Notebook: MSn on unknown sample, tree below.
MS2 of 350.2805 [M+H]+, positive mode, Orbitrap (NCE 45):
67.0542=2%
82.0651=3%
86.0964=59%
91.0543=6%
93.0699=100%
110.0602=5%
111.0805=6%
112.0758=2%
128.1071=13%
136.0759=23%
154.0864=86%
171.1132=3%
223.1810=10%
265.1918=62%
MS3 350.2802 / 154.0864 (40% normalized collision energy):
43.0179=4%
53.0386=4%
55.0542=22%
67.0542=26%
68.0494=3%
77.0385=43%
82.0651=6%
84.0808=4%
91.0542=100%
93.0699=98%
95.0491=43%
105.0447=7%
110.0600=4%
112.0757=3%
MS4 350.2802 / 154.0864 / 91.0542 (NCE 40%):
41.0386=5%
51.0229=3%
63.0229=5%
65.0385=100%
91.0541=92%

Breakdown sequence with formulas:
C20H36N3O2+, minus C12H24N2 gives C8H12NO2+, minus CH5NO2 gives C7H7+
formula: C20H35N3O2
smiles: O=C(NCC1(N2CCCCC2)CCCCC1)N1C2CCC1CC(O)C2
